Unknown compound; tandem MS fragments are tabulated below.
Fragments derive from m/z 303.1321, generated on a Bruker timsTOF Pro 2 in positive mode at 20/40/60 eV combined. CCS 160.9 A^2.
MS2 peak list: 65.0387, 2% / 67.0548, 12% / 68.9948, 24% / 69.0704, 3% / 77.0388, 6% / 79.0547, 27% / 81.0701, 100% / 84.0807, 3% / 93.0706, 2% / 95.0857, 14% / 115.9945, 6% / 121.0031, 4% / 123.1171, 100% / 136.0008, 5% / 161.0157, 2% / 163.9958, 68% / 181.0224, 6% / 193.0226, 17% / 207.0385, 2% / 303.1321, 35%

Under [M+H]+, neutral M equals 303.1321 - 1.0073 = 302.1248 Da.
Neutral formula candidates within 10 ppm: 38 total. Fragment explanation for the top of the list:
C14H17F3N2O2 +2.0 ppm, 95%
C12H14N8O2 +2.8 ppm, 69%
C9H15F5N6 -10.0 ppm, 68%
The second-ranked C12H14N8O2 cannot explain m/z 163.9958, whereas C14H17F3N2O2 assigns it as C5HF3NO2+.
Fragment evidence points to C14H17F3N2O2; deviation +2.0 ppm, 6 rings plus double bonds.
Identify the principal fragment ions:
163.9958 C5HF3NO2+, loss of C9H17N
123.1171 C9H15+, loss of C5H3F3N2O2
81.0701 C6H9+, loss of C8H9F3N2O2
79.0547 C6H7+, loss of C8H11F3N2O2
68.9948 CF3+, loss of C13H18N2O2
Pretty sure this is CC(C)C1N(C(=O)c2conc2C(F)(F)F)CC12CCC2 - formula checks out as C14H17F3N2O2.
